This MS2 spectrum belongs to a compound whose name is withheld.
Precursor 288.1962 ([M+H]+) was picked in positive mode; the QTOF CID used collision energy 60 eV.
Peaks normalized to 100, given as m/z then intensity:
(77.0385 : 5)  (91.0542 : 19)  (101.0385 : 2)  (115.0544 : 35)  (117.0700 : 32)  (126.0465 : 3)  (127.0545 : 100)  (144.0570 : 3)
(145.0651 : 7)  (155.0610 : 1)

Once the [M+H]+ adduct is accounted for, M = 288.1962 - 1.0073 = 287.1889 Da.
A 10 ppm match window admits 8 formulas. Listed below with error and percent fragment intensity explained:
C11H25N7S -1.0 ppm, 11%
C18H25NO2 +1.4 ppm, 99%
C8H23F2N7O2 +2.8 ppm, 53%
C11H22FN7O +6.7 ppm, 14%
C16H24F3N +9.9 ppm, 11%
Preferred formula C18H25NO2 -- +1.4 ppm, RDBE 7, strongest fragment support.
Fragment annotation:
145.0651 C10H9O+, loss of C8H17NO
127.0545 C10H7+, loss of C8H19NO2
126.0465 C10H6+, loss of C8H20NO2
117.0700 C9H9+, loss of C9H17NO2
115.0544 C9H7+, loss of C9H19NO2
91.0542 C7H7+, loss of C11H19NO2; benzyl/tropylium
77.0385 C6H5+, loss of C12H21NO2; phenyl
Structural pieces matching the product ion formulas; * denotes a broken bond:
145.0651 *C(=O)C1CC1c1ccc(*)cc1
117.0700 *c1ccc(C(C)C)cc1
115.0544 *c1ccc(C2CC2*)cc1
77.0385 *c1ccc(*)cc1
Compound: N-[(oxolan-3-yl)methyl]-2-[4-(propan-2-yl)phenyl]cyclopropane-1-carboxamide. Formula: C18H25NO2. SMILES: O=C(NCC1CCOC1)C1CC1c1ccc(C(C)C)cc1.
Stereochemistry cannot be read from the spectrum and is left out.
